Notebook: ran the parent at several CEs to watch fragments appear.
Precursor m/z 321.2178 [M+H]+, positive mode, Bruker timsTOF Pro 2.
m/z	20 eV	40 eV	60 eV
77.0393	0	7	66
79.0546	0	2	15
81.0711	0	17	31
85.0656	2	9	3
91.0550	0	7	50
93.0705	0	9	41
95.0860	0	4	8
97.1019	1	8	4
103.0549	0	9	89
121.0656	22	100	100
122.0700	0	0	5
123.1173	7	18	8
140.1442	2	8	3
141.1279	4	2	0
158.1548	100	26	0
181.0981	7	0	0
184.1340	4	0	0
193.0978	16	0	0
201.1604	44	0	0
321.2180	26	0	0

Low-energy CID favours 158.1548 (C9H20NO+), whereas high-energy CID favours 121.0656 (C8H9O+).
Fragments	201.1604 C10H21N2O2+; 193.0978 C10H13N2O2+; 158.1548 C9H20NO+; 123.1173 C9H15+; 121.0656 C8H9O+; 103.0549 C8H7+; 93.0705 C7H9+; 91.0550 C7H7+
Formula	C18H28N2O3
Smiles	C(=O)(NCC1CCOC1C(C)(C)C)NC(C)c1cccc(O)c1
